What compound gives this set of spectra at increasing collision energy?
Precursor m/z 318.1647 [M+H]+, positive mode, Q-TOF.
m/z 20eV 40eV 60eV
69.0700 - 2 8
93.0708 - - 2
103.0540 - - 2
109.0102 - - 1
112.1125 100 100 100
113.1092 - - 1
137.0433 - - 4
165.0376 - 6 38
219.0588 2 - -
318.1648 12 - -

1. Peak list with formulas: 112.1125 C7H14N+
2. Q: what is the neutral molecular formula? C17H23N3OS
3. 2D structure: CN(Cc1nnc(-c2cc3c(s2)CCCC3)o1)CC1CCC1
